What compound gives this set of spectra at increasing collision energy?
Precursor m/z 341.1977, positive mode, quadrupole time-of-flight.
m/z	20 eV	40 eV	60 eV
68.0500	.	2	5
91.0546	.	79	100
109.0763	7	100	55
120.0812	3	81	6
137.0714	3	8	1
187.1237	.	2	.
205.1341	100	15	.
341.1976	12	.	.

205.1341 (C12H17N2O+) dominates at low energy and 91.0546 (C7H7+) at high energy.
Adduct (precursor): [M+H]+. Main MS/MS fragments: 205.1341 C12H17N2O+, 120.0812 C8H10N+, 109.0763 C6H9N2+, 91.0546 C7H7+. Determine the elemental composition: C19H24N4O2. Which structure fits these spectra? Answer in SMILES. Cc1n[nH]c(C)c1CC(=O)N(C)C1CCN(Cc2ccccc2)C1=O.
